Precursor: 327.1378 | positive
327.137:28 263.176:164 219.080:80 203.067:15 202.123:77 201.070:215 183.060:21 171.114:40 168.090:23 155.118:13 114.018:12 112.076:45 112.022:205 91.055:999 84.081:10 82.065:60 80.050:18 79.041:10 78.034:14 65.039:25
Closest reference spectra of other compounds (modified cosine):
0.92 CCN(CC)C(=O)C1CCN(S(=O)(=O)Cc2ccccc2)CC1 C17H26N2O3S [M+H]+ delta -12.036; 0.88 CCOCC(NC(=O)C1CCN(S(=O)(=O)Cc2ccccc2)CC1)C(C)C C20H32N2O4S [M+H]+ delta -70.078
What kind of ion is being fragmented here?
[M+H]+
Based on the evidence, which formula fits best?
C15H22N2O4S
Calculated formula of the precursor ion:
C15H23N2O4S+
Annotated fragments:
219.080 C8H15N2O3S+; 201.070 C8H13N2O2S+; 171.114 C8H15N2O2+; 112.076 C6H10NO+; 112.022 C5H6NS+; 91.055 C7H7+; 82.065 C5H8N+
Hallmark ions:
91.055 = benzyl/tropylium
Connectivity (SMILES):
O=C(NCCO)C1CCN(S(=O)(=O)Cc2ccccc2)CC1
Instrument:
Bruker timsTOF Pro 2
CE:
stepped 20/40/60 eV
CCS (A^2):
168.2
